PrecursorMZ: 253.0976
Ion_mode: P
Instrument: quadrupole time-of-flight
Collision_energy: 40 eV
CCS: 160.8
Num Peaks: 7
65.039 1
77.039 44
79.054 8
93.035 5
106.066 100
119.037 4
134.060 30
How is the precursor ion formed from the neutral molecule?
[M+H]+
Formula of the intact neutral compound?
C15H12N2O2
SMILES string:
CN(C(=O)Oc1ccc(C#N)cc1)c1ccccc1
